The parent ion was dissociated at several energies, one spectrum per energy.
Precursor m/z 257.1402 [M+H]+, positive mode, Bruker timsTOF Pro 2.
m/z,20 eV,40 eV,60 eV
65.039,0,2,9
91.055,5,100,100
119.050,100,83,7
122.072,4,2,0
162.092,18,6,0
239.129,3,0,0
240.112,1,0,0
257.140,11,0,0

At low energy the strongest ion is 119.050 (C8H7O+), but at high energy 91.055 (C7H7+) outgrows it.
1. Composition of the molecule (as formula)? C14H16N4O
2. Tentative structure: Cc1ccccc1C(=O)NCCNc1cnccn1
3. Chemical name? 2-methyl-N-{2-[(pyrazin-2-yl)amino]ethyl}benzamide
